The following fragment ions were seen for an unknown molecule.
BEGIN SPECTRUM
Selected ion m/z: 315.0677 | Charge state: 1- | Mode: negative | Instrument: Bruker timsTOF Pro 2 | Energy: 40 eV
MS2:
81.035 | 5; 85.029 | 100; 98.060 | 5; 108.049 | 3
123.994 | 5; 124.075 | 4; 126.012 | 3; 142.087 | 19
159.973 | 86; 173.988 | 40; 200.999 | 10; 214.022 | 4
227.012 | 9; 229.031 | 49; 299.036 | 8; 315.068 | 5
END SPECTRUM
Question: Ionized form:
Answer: [M-H]-
Question: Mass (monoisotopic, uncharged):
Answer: 316.0745
Question: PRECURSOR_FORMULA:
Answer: C14H17Cl2N2O2-
Question: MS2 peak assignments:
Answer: 229.031 C10H11Cl2N2-; 159.973 C6H4Cl2N-; 85.029 C4H5O2-
Question: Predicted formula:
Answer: C14H18Cl2N2O2
Question: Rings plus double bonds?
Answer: 6
Question: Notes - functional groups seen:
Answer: amide; alcohol; aniline nitrogen; benzene ring; pyrrolidine; aryl chloride
Question: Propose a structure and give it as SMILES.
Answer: c1(N2CCC(NC(=O)C(C)(C)O)C2)ccc(Cl)cc1Cl
